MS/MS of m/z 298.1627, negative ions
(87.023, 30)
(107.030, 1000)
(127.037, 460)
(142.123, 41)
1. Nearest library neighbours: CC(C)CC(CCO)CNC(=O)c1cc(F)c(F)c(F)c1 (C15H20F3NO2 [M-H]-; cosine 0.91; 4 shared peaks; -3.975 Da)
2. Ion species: [M-H]-
3. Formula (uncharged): C16H23F2NO2
4. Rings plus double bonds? 5
5. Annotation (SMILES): CCC(CC)(CCO)CNC(=O)c1cc(C)c(F)cc1F
6. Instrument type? Bruker timsTOF Pro 2
7. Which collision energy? 40 eV
8. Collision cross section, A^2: 172.5
